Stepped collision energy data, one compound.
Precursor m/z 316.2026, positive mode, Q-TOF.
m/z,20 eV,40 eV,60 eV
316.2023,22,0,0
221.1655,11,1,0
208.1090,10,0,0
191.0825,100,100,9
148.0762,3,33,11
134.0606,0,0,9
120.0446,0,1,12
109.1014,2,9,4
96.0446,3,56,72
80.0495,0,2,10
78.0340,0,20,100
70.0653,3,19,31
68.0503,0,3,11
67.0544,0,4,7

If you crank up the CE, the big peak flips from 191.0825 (C10H11N2O2+) to 78.0340 (C5H4N+).
ADDUCT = [M+H]+
FRAGMENTS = 221.1655 C13H21N2O+; 208.1090 C10H14N3O2+; 191.0825 C10H11N2O2+; 148.0762 C9H10NO+; 120.0446 C7H6NO+; 96.0446 C5H6NO+; 80.0495 C5H6N+; 78.0340 C5H4N+
FORMULA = C18H25N3O2
SMILES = O=C(NC1CC12CCCCC2)N1CCC(Oc2ccccn2)C1
